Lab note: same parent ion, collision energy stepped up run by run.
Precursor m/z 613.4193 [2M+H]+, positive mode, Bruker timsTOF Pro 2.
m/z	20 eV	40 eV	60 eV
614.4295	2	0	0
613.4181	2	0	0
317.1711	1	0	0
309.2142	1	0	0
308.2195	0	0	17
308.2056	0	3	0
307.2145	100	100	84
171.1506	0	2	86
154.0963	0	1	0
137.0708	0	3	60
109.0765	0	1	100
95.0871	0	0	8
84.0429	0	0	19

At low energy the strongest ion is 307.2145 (C16H27N4O2+), but at high energy 109.0765 (C6H9N2+) outgrows it.
Question: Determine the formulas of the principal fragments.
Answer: 307.2145 C16H27N4O2+; 171.1506 C9H19N2O+; 137.0708 C7H9N2O+; 109.0765 C6H9N2+; 84.0429 C4H6NO+
Question: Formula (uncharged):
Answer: C16H26N4O2
Question: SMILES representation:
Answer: Cc1n[nH]c(C)c1CC(=O)NC1CCC(=O)NC1C(C)(C)C
